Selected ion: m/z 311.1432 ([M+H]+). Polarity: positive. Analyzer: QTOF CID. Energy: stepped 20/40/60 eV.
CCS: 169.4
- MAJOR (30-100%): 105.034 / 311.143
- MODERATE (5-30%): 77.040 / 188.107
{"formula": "C15H22N2O3S", "smiles": "CCCS(=O)(=O)NC1CCCN(C(=O)c2ccccc2)C1"}
